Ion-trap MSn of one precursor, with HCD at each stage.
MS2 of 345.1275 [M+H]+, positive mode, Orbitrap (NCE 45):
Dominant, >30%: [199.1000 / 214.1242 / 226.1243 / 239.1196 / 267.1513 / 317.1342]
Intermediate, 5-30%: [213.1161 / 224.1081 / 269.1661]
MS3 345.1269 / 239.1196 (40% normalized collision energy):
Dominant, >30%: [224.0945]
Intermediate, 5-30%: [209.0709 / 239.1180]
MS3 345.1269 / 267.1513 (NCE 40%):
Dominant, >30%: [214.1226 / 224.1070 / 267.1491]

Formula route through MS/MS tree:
C18H21N2O3S+, minus C3H6O2S gives C15H15N2O+
C18H21N2O3S+, minus CH2O2S gives C17H19N2O+
FORMULA: C18H20N2O3S
SMILES: COc1ccc2nc(C3CC3)cc(C(=O)N3CC[S+]([O-])CC3)c2c1
NAME: 4-(2-cyclopropyl-6-methoxyquinoline-4-carbonyl)-1lambda4-thiomorpholin-1-one
